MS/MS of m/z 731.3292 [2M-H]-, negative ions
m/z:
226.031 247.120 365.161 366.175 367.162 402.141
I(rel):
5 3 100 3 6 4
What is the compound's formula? C20H22N4O3. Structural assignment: NC(=O)Nc1cccc(NC(=O)C2CCCN2C(=O)Cc2ccccc2)c1. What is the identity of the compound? N-[3-(carbamoylamino)phenyl]-1-(2-phenylacetyl)pyrrolidine-2-carboxamide. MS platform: Bruker timsTOF Pro 2. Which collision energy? 20 eV.
